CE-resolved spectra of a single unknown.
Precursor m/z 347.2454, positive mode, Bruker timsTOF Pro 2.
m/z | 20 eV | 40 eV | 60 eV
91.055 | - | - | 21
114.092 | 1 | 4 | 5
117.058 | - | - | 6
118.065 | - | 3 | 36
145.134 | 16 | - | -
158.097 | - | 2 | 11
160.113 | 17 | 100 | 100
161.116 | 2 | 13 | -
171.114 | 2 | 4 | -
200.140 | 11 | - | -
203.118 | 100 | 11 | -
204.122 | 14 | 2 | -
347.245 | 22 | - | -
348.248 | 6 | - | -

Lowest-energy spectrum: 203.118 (C12H15N2O+) on top. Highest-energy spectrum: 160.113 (C11H14N+) on top.
Precursor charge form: [M+H]+. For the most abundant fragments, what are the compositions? 203.118 C12H15N2O+; 200.140 C9H18N3O2+; 160.113 C11H14N+; 158.097 C11H12N+; 145.134 C7H17N2O+; 118.065 C8H8N+; 91.055 C7H7+. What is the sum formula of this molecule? C19H30N4O2. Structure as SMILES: CN(CCN1CCOCC1)C(=O)NCc1ccccc1N1CCCC1. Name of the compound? 3-methyl-3-[2-(morpholin-4-yl)ethyl]-1-{[2-(pyrrolidin-1-yl)phenyl]methyl}urea.
